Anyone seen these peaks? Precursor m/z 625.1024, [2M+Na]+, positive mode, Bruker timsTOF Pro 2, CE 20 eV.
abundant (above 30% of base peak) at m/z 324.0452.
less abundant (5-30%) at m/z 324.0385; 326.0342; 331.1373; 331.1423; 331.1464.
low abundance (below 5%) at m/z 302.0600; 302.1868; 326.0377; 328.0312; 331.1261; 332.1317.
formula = C11H15N3O3S2
